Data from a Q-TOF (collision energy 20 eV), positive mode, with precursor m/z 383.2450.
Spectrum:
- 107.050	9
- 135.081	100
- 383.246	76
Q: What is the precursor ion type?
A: [M+H]+
Q: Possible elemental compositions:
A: C22H30N4O2 (+2.2 ppm), C21H34O6 (+5.7 ppm), C19H40ClO3P (-6.9 ppm); 43 CHNOPSFCl formulas within 10 ppm
Q: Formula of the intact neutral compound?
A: C22H30N4O2
Q: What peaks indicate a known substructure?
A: 107.050 = hydroxybenzyl
Q: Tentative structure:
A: N(Cc1cncnc1)(C(C)=O)C1CCCN(Cc2ccc(OCC)cc2)CC1
Q: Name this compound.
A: N-{1-[(4-ethoxyphenyl)methyl]azepan-4-yl}-N-[(pyrimidin-5-yl)methyl]acetamide
